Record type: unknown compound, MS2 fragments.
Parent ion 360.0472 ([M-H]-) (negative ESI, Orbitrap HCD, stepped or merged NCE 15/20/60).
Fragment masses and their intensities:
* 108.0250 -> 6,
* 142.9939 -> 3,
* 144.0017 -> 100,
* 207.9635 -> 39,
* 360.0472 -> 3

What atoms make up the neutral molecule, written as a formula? C15H17ClFNO4S
Putative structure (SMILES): CCOC(=O)C1=CCCCC1S(=O)(=O)Nc1ccc(F)cc1Cl
Compound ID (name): ethyl 6-(N-(2-chloro-4-fluorophenyl)sulfamoyl)cyclohex-1-enecarboxylate
